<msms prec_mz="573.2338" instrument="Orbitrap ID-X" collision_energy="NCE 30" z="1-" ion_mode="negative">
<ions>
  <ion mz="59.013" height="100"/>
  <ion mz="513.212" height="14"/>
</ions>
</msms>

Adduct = [M-H]-
Neutral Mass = 574.2414
Candidate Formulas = C22H39F5O11 (-0.3 ppm), C32H35FN4O3S (-0.5 ppm), C30H38O11 (-0.6 ppm), C27H41ClF5O3P (+1.5 ppm), C19H41Cl2N10O4P (-2.8 ppm); 265 CHNOPSFCl formulas within 5 ppm
Formula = C30H38O11
Fragments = 513.212 C28H33O9-; 59.013 C2H3O2-
Np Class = Terpenoids > Triterpenoids
Groups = ester, ketone, alcohol, furan, steroid-type tetracycle
Name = Isochuanliansu
Smiles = C1OC(O)C2(C)C(OC(C)=O)CC(O)C13C2CC(O)C1(C)C2C(=O)CC(c4ccoc4)C2(C)C(OC(C)=O)C(=O)C13
Reported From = Melia azedarach
